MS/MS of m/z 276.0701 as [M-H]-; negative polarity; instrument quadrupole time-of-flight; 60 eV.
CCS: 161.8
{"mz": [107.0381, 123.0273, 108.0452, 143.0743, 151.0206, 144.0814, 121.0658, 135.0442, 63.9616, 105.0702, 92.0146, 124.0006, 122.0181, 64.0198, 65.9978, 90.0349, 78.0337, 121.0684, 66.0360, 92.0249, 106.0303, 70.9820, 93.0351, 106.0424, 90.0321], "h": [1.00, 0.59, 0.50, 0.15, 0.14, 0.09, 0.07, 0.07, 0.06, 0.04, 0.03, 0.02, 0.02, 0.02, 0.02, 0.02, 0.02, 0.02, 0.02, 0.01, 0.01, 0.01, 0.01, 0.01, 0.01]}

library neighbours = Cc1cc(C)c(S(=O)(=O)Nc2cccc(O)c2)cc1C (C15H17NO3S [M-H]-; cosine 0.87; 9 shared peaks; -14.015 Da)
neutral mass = 277.0773
formula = C14H15NO3S
rdbe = 8
smiles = Cc1ccc(C)c(S(=O)(=O)Nc2cccc(O)c2)c1
